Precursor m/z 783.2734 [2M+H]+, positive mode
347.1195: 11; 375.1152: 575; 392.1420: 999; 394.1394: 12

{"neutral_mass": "391.1332", "formula": "C22H18FN3O3", "name": "3-({5-[(1R,2R)-2-(4-fluorophenyl)cyclopropaneamido]pyridin-2-yl}oxy)benzamide", "smiles": "NC(=O)c1cccc(Oc2ccc(NC(=O)C3CC3c3ccc(F)cc3)cn2)c1", "instrument": "Bruker timsTOF Pro 2", "collision_energy": "20/40/60 eV combined", "ccs": "275.9"}
